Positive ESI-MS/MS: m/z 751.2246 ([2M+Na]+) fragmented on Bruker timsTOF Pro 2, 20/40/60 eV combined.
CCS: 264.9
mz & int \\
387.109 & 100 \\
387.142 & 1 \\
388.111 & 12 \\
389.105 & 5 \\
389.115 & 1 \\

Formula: C18H21ClN2O4.
